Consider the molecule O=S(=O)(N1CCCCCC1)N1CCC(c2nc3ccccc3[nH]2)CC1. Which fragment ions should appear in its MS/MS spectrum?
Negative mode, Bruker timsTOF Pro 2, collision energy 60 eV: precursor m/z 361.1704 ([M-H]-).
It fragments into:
Abundant at m/z 78.973, 143.061, 156.069, 169.078, 171.093, 198.104.
Less abundant at m/z 117.046, 177.069.
Low abundance at m/z 131.062, 162.058, 200.118.
